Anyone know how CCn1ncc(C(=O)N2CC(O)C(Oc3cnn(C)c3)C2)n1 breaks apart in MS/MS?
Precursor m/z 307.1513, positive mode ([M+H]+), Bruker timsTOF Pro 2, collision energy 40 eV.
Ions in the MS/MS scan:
+ [0-5%]: [99.056 [C4H7N2O+]]
++ [5-30%]: [193.109 [C9H13N4O+]]
+++ [30-100%]: [96.019 [C3H2N3O+]	124.051 [C5H6N3O+]]
CCS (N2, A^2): 174.0
